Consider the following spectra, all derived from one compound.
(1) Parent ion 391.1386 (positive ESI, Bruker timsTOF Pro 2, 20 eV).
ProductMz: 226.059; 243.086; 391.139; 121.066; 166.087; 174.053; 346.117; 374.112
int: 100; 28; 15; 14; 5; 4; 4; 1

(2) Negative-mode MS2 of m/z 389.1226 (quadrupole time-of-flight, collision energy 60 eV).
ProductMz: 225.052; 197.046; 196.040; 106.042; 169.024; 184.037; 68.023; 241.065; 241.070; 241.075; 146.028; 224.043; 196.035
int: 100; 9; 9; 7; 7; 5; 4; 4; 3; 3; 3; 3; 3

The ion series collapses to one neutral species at 390.1313 from 391.1386 as [M+H]+; 390.1299 from 389.1226 as [M-H]-.
Question: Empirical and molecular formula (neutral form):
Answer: C19H17F3N4O2
Question: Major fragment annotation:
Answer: from the [M-H]- precursor, 241.070 C10H8F3N4-, 197.046 C10H5N4O-, 184.037 C9H5F3N-
Question: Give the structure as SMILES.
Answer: COc1ccccc1CC(=O)NC(c1cccc(C(F)(F)F)c1)c1nnc[nH]1
